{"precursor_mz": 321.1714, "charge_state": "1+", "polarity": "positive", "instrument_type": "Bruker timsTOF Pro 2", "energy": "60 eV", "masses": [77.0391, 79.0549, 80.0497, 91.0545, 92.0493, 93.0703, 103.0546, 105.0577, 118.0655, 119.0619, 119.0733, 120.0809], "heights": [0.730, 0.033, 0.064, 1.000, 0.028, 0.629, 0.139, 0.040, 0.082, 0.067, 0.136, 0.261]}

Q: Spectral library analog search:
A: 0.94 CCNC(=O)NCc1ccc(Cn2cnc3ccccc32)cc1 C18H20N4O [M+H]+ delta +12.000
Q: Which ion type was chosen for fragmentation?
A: [M+H]+
Q: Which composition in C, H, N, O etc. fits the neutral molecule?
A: C19H20N4O
Q: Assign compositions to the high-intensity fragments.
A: 120.0809 C8H10N+, 103.0546 C8H7+, 93.0703 C7H9+, 91.0545 C7H7+, 77.0391 C6H5+
Q: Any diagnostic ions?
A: 91.0545 = benzyl/tropylium; 77.0391 = phenyl
Q: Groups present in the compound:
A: urea; benzene ring; imidazole
Q: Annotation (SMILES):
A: O=C(NCC=C)NCc1ccc(Cn2cnc3ccccc32)cc1
